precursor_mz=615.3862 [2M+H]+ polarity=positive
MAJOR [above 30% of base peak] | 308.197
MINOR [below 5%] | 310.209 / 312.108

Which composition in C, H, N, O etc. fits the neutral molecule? C16H25N3O3. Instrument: Bruker timsTOF Pro 2. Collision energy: 20 eV. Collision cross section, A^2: 256.8.
